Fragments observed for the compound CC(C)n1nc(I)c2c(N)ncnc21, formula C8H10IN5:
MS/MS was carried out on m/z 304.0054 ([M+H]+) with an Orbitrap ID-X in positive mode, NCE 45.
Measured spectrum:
261.959 100 = C5H5IN5+
135.054 34 = C5H5N5+
108.043 6
304.006 5 = C8H11IN5+
